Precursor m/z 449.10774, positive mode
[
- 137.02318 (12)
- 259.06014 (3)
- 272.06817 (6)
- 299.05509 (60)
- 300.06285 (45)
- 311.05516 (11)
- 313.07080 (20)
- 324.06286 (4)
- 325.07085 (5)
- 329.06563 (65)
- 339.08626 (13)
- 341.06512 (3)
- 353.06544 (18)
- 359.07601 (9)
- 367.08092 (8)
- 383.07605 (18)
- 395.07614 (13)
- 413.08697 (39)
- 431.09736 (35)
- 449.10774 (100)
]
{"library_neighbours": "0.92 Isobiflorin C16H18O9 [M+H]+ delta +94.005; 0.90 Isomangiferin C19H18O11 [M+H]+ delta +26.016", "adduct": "[M+H]+", "candidate_formulas": "C21H20O11 (-0.2 ppm), C18H20F3N2O6P (-1.4 ppm), C20H18F2N4O4S (-2.7 ppm), C14H26ClFN4O5S2 (-2.8 ppm); 168 CHNOPSFCl formulas within 5 ppm", "formula": "C21H20O11", "class": "Flavonoids / Flavonoid glycosides", "np_class": "Shikimates and Phenylpropanoids > Flavonoids > Flavones", "name": "Orientin", "smiles": "O=c1cc(-c2ccc(O)c(O)c2)oc2c(C3OC(CO)C(O)C(O)C3O)c(O)cc(O)c12", "instrument": "Orbitrap ID-X", "collision_energy": "stepped or merged NCE 20/30/60"}
